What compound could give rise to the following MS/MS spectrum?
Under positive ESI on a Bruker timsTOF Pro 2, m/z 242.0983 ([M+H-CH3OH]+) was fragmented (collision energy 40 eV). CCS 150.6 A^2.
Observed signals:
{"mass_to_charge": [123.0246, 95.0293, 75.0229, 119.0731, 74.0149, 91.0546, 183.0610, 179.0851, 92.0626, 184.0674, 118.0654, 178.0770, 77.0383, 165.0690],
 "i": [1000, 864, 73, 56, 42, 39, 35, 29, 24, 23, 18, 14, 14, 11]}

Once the [M+H-CH3OH]+ adduct is accounted for, M = 242.0983 + 31.0189 = 273.1172 Da.
20 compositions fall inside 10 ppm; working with C16H16FNO2 (+2.7 ppm; RDBE 9).
Annotated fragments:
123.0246 C7H4FO+, loss of C8H9N
119.0731 C8H9N+, loss of C7H4FO
95.0293 C6H4F+, loss of C9H9NO
91.0546 C7H7+, loss of C8H6FNO; benzyl/tropylium
75.0229 C6H3+, loss of C9H10FNO
74.0149 C6H2+, loss of C9H11FNO
Identified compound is 4-fluoro-N-{[3-(methoxymethyl)phenyl]methyl}benzamide; C16H16FNO2; c1(CNC(=O)c2ccc(F)cc2)cccc(COC)c1
